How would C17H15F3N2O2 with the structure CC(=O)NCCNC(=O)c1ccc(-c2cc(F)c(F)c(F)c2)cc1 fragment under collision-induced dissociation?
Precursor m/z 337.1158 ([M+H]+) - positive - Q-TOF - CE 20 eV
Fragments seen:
tall [above 30% of base peak]:
278.079 [C15H11F3NO+]; 235.037 [C13H6F3O+]; 85.077 [C4H9N2+]
medium [5-30%]:
337.117 [C17H16F3N2O2+]; 295.106 [C15H14F3N2O+]; 277.096 [C15H12F3N2+]; 86.061 [C4H8NO+]
short [below 5%]:
319.107 [C17H14F3N2O+]
Ion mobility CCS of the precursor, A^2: 181.7
